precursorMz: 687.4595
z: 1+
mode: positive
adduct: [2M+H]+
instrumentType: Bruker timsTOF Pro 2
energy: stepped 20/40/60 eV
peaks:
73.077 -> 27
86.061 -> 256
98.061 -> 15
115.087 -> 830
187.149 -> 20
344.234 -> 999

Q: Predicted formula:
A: C20H29N3O2
Q: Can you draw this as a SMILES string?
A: O=C1CCN(C(=O)NCCc2ccc(C3CCCCC3)cc2)CCN1
